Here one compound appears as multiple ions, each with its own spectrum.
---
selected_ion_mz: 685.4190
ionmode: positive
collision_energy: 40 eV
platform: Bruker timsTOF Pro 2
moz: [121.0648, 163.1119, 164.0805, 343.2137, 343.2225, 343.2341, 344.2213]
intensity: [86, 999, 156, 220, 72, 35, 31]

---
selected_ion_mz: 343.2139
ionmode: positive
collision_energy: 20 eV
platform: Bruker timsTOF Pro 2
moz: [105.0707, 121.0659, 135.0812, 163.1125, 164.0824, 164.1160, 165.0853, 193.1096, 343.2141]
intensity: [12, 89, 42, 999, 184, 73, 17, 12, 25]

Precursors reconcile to 342.2059 from 685.4190 as [2M+H]+, 342.2066 from 343.2139 as [M+H]+.
From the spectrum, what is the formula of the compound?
C19H26N4O2
For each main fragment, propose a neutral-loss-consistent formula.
from the [2M+H]+ precursor, 343.2137 C19H27N4O2+, 164.0805 C8H10N3O+, 163.1119 C11H15O+, 121.0648 C8H9O+
Suggested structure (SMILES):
CCCOc1cc(C)ccc1CNC(=O)NC1CCc2[nH]ncc2C1
